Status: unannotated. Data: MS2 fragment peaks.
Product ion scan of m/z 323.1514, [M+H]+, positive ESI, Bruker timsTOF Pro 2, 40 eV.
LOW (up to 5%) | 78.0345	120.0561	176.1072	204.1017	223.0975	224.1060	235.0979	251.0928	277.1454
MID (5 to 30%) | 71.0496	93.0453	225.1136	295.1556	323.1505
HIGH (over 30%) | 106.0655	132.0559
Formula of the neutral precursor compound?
C18H18N4O2
Functional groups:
amide, benzene ring, pyridine
Inferred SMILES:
O=C(Nc1ccc(Cc2nnc3ccccn23)cc1)C1CCCO1
